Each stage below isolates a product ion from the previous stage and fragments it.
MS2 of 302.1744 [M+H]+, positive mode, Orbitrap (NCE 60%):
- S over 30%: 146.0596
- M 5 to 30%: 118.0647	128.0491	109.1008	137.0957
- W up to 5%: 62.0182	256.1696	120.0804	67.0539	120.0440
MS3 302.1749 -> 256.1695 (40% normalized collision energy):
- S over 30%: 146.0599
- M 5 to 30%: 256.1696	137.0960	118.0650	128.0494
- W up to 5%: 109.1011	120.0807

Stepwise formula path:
C18H24NO3+ -(CH2O2)-> C17H22NO+
Determine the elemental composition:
C18H23NO3
Give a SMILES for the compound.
CC1(C(=O)O)CCC(C(=O)N2CCc3ccccc32)C1(C)C
